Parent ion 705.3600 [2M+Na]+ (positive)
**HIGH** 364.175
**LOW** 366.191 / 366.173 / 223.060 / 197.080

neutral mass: 341.1852
formula: C18H23N5O2
fragments: 364.175 C18H23N5NaO2+; 223.060 C12H7N4O+
smiles: CC1(C)C(NC(=O)NCc2cccnc2-n2cccn2)C2CCOC21
instrument: Bruker timsTOF Pro 2
collision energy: 60 eV
ccs: 260.5
